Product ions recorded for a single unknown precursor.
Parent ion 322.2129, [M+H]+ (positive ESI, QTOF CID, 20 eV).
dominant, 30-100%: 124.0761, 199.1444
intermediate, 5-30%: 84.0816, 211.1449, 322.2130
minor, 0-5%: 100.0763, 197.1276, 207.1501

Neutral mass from [M+H]+: 322.2129 - 1.0073 = 321.2056 Da.
Formula: C17H27N3O3, +1.2 ppm, RDBE 6 (one of 15 candidates at 10 ppm).
Breaking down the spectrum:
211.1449 C11H19N2O2+, loss of C6H9NO
199.1444 C10H19N2O2+, loss of C7H9NO
124.0761 C7H10NO+, loss of C10H18N2O2
100.0763 C5H10NO+, loss of C12H18N2O2; methylene-morpholinium
84.0816 C5H10N+, loss of C12H18N2O3; tetrahydropyridinium (piperidine type)
Observed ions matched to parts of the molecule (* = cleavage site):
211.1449 *CN1CCCCC1C(=O)N1CCOCC1
199.1444 *N1CCCCC1C(=O)N1CCOCC1
124.0761 *Cc1oc(CC)nc1C
84.0816 *C1CCCCN1*
So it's CCc1nc(C)c(CN2CCCCC2C(=O)N2CCOCC2)o1, which fits C17H27N3O3.
